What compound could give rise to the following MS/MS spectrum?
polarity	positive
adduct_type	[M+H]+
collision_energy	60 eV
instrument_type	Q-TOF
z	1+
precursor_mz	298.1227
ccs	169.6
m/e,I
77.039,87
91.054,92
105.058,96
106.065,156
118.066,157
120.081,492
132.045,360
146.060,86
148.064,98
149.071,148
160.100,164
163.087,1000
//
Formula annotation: C13H19N3O3S. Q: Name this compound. 4-[4-(ethanesulfonyl)piperazin-1-yl]benzamide. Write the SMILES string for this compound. CCS(=O)(=O)N1CCN(c2ccc(C(N)=O)cc2)CC1.
